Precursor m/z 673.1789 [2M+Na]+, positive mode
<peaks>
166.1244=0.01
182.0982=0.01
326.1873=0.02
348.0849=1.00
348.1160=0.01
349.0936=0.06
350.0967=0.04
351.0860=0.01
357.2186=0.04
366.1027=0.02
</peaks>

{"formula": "C18H15NO5", "rdbe": "12", "smiles": "O=C(O)c1ccc2c(c1)CCN2C(=O)c1ccc2c(c1)OCCO2", "instrument": "Bruker timsTOF Pro 2", "collision_energy": "20/40/60 eV combined", "ccs": "263.1"}
